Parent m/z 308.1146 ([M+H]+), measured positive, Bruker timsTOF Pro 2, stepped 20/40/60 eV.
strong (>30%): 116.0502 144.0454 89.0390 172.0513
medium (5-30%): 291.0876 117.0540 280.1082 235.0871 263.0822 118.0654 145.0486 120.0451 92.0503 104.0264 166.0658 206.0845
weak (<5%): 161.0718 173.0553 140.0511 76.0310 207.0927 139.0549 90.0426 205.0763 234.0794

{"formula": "C16H13N5O2", "name": "N-(3-carbamoylphenyl)-2-(1H-1,2,3-triazol-1-yl)benzamide", "smiles": "NC(=O)c1cccc(NC(=O)c2ccccc2-n2ccnn2)c1"}
